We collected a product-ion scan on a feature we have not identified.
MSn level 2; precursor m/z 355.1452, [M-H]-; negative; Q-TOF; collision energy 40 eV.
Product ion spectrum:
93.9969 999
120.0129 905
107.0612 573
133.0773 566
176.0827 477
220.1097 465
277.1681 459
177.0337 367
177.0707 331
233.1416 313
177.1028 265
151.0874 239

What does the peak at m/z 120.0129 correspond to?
C3H6NO2S-
Going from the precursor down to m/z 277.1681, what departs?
CH2O2S
Give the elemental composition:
C15H24N4O4S
Compute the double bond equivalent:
6
Present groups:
amide; sulfonamide; pyrazole
Structure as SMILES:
CC1Cc2c(C(=O)N3CCCN(S(C)(=O)=O)CC3)n[nH]c2C(C)O1
